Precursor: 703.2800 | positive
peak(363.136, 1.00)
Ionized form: [2M+Na]+. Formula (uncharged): C16H24N2O4S. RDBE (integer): 6. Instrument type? Bruker timsTOF Pro 2. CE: 20/40/60 eV combined. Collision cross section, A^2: 267.6.
